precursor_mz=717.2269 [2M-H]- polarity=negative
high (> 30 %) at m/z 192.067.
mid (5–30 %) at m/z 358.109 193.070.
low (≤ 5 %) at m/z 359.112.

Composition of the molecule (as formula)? C19H18FNO5. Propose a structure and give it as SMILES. O=C(NCC(C(=O)O)c1ccc(F)cc1)c1ccc2c(c1)OCCCO2. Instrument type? Bruker timsTOF Pro 2. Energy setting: 40 eV. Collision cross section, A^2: 254.3.
